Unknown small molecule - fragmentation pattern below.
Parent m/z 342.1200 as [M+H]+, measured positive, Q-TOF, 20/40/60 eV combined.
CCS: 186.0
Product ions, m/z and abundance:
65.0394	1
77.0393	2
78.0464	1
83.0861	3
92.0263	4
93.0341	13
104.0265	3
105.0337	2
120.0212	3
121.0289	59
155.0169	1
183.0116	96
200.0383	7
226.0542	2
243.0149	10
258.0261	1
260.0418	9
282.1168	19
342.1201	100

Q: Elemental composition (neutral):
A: C16H23NO3S2
Q: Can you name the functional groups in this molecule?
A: amide; thioether; benzene ring
Q: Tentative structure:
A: CCC1(CC)CN(C(=O)c2ccc(S(C)(=O)=O)cc2)CCS1
Q: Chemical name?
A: 2,2-diethyl-4-(4-methanesulfonylbenzoyl)thiomorpholine
